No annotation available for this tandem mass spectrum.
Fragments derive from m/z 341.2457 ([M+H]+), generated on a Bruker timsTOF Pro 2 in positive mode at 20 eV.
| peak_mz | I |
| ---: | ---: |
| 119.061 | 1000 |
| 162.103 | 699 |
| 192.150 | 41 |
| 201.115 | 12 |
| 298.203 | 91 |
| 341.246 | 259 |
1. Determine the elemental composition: C19H28N6
2. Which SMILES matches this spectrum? CN(Cc1cc(C#N)n(C)c1)CC1CCCN(C)C1c1ccnn1C
